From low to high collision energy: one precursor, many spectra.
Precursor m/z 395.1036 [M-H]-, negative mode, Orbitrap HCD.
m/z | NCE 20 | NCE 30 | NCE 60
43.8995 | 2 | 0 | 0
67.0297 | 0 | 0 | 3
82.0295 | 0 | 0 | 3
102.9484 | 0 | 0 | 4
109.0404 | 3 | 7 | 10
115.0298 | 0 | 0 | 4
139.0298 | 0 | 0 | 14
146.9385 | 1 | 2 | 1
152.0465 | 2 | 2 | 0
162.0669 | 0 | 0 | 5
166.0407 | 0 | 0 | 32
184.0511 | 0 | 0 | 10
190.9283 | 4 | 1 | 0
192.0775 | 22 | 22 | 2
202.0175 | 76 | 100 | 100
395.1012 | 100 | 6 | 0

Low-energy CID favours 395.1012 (C19H16ClN6O2-), whereas high-energy CID favours 202.0175 (C10H5ClN3-).
For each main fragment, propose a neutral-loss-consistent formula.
202.0175 C10H5ClN3-; 192.0775 C9H10N3O2-; 166.0407 C10H4N3-; 139.0298 C9H3N2-; 109.0404 C5H5N2O-
Which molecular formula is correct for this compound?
C19H17ClN6O2
Structure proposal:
CC(=O)c1cc(C(=O)NC(C)Cn2ccc(-c3ccc(C#N)c(Cl)c3)n2)[nH]n1
